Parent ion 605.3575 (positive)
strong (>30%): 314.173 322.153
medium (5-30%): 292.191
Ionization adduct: [2M+H]+. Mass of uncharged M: 302.1743. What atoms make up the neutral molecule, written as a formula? C16H22N4O2. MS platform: Bruker timsTOF Pro 2. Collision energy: 40 eV. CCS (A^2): 250.4.
